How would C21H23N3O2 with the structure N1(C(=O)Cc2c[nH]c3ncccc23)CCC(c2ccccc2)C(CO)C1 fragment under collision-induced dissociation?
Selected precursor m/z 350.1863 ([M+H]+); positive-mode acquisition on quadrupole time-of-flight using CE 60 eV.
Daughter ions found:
peakList <- data.frame(mz = c(91.0544, 104.0498, 131.0608, 133.0747, 159.0558),
  intensity = c(3, 9, 100, 5, 8))
CCS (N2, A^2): 191.9
